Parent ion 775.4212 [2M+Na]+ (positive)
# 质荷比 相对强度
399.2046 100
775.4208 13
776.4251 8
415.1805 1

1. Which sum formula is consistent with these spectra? C24H28N2O2
2. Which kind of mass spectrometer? Bruker timsTOF Pro 2
3. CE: 20 eV
4. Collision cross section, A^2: 280.1
